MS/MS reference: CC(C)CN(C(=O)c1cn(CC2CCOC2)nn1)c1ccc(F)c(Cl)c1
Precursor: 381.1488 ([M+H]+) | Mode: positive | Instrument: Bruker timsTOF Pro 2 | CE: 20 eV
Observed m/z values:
Mass: 112.0764,180.0770,220.1092,242.0746,247.1246,254.0751,262.1113,275.1188,281.0861,283.1016,318.1746,381.1493
Rel. Int.: 0.15,0.29,0.21,0.19,0.26,0.36,0.14,0.14,0.16,0.79,0.54,1.00
annotation: -,C8H10N3O2+,-,-,-,-,-,-,-,-,-,C18H23ClFN4O2+
Ion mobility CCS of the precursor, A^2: 186.2
